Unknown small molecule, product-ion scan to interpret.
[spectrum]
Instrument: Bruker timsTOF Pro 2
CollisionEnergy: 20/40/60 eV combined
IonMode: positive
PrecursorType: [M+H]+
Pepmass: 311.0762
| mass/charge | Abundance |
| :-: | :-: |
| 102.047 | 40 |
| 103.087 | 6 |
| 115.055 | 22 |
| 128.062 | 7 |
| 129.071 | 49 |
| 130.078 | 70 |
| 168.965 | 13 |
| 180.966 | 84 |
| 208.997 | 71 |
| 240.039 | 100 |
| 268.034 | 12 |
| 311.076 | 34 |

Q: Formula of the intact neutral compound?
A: C14H19BrN2O
Q: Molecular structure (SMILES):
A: CC(N)C(=O)N(C)CC1(c2ccc(Br)cc2)CC1
